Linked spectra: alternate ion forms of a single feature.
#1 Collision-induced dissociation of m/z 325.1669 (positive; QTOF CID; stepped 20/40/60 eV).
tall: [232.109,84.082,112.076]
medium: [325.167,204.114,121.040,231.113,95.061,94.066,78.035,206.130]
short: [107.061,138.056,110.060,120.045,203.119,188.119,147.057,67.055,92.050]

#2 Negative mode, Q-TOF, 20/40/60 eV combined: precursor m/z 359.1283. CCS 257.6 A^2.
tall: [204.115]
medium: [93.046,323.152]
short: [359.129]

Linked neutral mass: 324.1596 from 325.1669 as [M+H]+, 324.1589 from 359.1283 as [M+Cl]-
{"formula": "C18H20N4O2", "fragments": "from the [M+H]+ precursor, 232.109 C12H14N3O2+, 204.114 C11H14N3O+, 121.040 C6H5N2O+, 112.076 C6H10NO+, 84.082 C5H10N+", "smiles": "N1(C(=O)Nc2ccccc2)CCCC(C(=O)Nc2cccnc2)C1", "name": "N1-phenyl-N3-(pyridin-3-yl)piperidine-1,3-dicarboxamide"}
